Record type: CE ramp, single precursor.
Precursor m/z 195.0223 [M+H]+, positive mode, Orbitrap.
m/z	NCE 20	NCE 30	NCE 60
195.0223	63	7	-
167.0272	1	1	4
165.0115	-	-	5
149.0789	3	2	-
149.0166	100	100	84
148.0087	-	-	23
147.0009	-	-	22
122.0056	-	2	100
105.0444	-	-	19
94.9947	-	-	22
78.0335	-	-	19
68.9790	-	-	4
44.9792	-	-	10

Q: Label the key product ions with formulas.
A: 149.0166 C7H5N2S+, 148.0087 C7H4N2S+, 147.0009 C7H3N2S+
Q: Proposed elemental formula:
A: C8H6N2O2S
Q: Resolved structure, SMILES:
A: Cc1csc2c(C(=O)O)ncnc12
